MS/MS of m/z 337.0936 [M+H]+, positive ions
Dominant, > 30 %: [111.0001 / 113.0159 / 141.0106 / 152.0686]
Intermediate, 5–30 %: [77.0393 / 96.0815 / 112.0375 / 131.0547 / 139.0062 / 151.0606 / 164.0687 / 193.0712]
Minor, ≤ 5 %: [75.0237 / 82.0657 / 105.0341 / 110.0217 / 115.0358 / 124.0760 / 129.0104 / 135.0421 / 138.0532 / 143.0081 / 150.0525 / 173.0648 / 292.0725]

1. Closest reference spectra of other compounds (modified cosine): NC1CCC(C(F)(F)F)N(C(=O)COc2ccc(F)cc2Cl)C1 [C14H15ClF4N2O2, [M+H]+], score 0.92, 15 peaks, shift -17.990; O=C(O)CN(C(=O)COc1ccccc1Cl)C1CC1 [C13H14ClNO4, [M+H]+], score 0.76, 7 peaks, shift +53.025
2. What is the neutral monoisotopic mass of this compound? 336.0852
3. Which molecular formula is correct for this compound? C14H16ClF3N2O2
4. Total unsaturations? 6
5. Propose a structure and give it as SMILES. NC1CCC(C(F)(F)F)N(C(=O)COc2ccc(Cl)cc2)C1
6. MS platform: Bruker timsTOF Pro 2
7. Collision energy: 40 eV
8. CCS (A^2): 168.2
